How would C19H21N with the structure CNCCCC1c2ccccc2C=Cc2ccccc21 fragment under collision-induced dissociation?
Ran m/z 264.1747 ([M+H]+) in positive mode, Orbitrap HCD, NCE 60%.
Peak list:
91.0541:34 105.0698:13 115.0541:12 117.0698:31 129.0699:12 153.0699:11 154.0778:5 155.0856:37 165.0702:5 178.0781:18 179.0857:4 189.0704:4 190.0780:11 191.0858:100 192.0935:5 203.0860:15 204.0939:7 205.1019:9 217.1016:5 218.1097:6
